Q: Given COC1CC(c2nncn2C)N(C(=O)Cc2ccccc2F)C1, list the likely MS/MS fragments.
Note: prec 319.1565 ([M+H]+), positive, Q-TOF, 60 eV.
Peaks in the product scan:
68.0503 Th / 33
83.0300 Th / 9
84.0564 Th / 61
100.0762 Th / 30
109.0457 Th / 100
